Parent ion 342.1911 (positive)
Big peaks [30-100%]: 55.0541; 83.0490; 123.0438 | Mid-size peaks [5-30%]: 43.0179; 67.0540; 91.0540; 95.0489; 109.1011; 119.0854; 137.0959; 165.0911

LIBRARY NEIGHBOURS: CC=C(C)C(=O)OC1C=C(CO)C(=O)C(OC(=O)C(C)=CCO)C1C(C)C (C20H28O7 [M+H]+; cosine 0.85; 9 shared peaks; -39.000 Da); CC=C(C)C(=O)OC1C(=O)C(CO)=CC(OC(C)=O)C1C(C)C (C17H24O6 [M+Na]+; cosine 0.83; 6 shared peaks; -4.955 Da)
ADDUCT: [M+NH4]+
CANDIDATE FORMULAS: C17H24O6 (0.0 ppm), C13H20F4N4O (-0.2 ppm), C11H25N4O5P (+3.1 ppm), C16H19F3N4 (+3.4 ppm), C18H20N4O2 (-4.2 ppm); 19 CHNOPSFCl formulas within 5 ppm
FORMULA: C17H24O6
FRAGMENTS: 123.0438 C7H7O2+; 119.0854 C9H11+; 95.0489 C6H7O+; 83.0490 C5H7O+; 55.0541 C4H7+
NP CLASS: Terpenoids; Sesquiterpenoids; Germacrane sesquiterpenoids
SMILES: CC=C(C)C(=O)OC1C=C(CO)C(=O)C(OC(C)=O)C1C(C)C
MAIN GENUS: Sphaeranthus
INSTRUMENT: Orbitrap ID-X
COLLISION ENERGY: NCE 60
